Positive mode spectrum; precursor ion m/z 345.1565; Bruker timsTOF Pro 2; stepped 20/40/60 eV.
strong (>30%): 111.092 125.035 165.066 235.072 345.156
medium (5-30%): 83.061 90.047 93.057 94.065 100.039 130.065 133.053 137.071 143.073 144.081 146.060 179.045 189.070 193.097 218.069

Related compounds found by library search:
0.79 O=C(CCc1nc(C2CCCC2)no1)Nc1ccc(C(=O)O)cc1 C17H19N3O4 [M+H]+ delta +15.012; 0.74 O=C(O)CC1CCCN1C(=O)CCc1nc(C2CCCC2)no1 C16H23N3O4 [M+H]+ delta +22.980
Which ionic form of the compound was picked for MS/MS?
[M+H]+
Molecular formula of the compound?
C17H20N4O4
What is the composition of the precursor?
C17H21N4O4+
Can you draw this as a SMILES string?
Cc1ccc([N+](=O)[O-])cc1NC(=O)CCc1nc(C2CCCC2)no1
